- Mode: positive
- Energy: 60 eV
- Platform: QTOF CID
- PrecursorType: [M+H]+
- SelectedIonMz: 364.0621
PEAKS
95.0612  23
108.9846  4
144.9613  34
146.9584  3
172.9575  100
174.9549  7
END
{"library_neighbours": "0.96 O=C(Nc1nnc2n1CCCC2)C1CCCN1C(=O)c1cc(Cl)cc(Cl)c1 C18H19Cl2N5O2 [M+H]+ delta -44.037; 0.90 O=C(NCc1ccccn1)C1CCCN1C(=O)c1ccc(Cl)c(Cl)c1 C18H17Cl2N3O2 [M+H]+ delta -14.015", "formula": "C17H15Cl2N3O2", "precursor_ion": "C17H16Cl2N3O2+", "fragments": "172.9575 C7H3Cl2O+, 144.9613 C6H3Cl2+, 108.9846 C6H2Cl+, 95.0612 C5H7N2+", "smiles": "O=C(Nc1ccncc1)C1CCCN1C(=O)c1cc(Cl)ccc1Cl"}
